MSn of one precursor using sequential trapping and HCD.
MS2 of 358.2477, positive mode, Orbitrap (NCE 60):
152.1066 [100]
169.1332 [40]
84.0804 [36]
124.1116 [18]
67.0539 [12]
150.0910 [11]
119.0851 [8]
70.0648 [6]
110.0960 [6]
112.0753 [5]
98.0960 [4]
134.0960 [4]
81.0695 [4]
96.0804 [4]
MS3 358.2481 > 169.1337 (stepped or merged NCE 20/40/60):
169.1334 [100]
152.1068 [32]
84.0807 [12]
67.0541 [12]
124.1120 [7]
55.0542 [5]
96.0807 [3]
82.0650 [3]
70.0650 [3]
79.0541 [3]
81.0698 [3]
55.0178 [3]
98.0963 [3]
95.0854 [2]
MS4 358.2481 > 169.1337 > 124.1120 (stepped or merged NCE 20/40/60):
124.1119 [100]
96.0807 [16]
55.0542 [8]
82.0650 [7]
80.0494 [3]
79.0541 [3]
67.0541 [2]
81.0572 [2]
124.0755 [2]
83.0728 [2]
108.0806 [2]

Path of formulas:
C21H32N3O2+ -(C12H15NO)-> C9H17N2O+ -(CH3NO)-> C8H14N+
Question: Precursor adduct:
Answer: [M+H]+
Question: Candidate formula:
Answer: C21H31N3O2
Question: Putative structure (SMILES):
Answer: Cc1cc(C)cc(CC(C)NC(=O)N2CCCCC2C2CNC(=O)C2)c1
Question: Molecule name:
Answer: N-[1-(3,5-dimethylphenyl)propan-2-yl]-2-(5-oxopyrrolidin-3-yl)piperidine-1-carboxamide
